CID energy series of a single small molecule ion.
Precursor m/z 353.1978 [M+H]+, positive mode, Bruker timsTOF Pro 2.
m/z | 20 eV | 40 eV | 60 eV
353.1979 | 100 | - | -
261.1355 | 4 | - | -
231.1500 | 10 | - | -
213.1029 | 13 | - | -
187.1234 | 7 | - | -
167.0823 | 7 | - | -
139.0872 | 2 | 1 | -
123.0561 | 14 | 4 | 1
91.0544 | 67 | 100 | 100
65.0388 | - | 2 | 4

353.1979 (C20H25N4O2+) dominates at low energy and 91.0544 (C7H7+) at high energy.
formula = C20H24N4O2
smiles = CCc1c(C(=O)N2CCCC3C(=O)NCC32)cnn1Cc1ccccc1
name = (4aR,7aS)-1-(1-benzyl-5-ethyl-1H-pyrazole-4-carbonyl)-octahydro-1H-pyrrolo[3,4-b]pyridin-5-one
